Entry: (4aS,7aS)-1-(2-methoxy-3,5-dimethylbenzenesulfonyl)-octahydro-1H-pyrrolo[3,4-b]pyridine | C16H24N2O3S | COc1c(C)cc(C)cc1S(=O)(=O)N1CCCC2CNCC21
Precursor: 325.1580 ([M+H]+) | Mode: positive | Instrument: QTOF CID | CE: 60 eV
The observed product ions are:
above 30% of base peak: 96.0812 [C6H10N+]	91.0547 [C7H7+]	94.0656 [C6H8N+]	84.0813 [C5H10N+]	77.0392 [C6H5+]	135.0809 [C9H11O+]	103.0545 [C8H7+]	79.0548 [C6H7+]	105.0705 [C8H9+]	82.0655 [C5H8N+]. 5-30%: 80.0500 [C5H6N+]	120.0571 [C8H8O+]	95.0729 [C6H9N+]	108.0812 [C7H10N+]	125.1080 [C7H13N2+]	68.0501 [C4H6N+]	81.0576 [C5H7N+]	122.0731 [C8H10O+]	83.0730 [C5H9N+]	67.0422 [C4H5N+].
Collision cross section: 176.9
